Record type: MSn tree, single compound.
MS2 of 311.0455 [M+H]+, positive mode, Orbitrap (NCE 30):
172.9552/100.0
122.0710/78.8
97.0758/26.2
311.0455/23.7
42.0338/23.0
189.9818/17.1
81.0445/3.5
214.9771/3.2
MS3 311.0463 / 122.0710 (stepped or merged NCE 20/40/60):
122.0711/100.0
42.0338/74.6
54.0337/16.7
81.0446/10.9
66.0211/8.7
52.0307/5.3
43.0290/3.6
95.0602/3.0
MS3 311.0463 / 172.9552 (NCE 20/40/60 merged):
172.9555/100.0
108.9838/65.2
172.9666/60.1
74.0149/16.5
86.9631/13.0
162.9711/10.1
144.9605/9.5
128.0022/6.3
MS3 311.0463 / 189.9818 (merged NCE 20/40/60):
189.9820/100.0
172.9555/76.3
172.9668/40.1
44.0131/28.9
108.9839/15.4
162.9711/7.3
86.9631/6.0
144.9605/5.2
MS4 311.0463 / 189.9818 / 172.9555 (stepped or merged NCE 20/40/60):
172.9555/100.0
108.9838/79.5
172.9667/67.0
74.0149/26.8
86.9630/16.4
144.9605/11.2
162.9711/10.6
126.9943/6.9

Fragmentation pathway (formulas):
C13H13Cl2N4O+, minus C7H5Cl2NO gives C6H8N3+
C13H13Cl2N4O+, minus C6H10N4 gives C7H3Cl2O+
C13H13Cl2N4O+, minus C6H7N3 gives C7H6Cl2NO+, minus H3N gives C7H3Cl2O+
Question: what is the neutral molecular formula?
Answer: C13H12Cl2N4O
Question: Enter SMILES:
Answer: Cc1nn(C)cc1C=NNC(=O)c1cc(Cl)ccc1Cl
